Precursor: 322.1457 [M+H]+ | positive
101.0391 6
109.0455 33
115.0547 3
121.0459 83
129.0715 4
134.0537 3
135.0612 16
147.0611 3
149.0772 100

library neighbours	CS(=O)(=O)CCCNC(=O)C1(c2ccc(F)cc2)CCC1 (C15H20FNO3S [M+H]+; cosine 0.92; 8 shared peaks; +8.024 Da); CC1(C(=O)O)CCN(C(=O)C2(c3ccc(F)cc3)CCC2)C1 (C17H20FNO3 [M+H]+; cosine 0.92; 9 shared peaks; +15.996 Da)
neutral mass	321.1376
formula	C17H20FNO4
diagnostic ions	109.0455 = fluorobenzyl
smiles	O=C(O)CC1CN(C(=O)C2(c3ccc(F)cc3)CCC2)CCO1
instrument	Bruker timsTOF Pro 2
collision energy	40 eV
ccs	168.8
